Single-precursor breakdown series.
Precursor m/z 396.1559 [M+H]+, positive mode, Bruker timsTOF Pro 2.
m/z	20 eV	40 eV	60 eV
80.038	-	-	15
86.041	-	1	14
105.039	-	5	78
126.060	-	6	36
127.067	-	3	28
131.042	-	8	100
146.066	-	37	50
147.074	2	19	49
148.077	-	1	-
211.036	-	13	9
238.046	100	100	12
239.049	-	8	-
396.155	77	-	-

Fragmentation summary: 147.074 C6H9F2N2+, 131.042 C5H5F2N2+
Empirical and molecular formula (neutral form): C19H23F2N3O2S
Connectivity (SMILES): CCc1ccc(C2=CCN(S(=O)(=O)c3c(C(F)F)c(C)nn3C)CC2)cc1
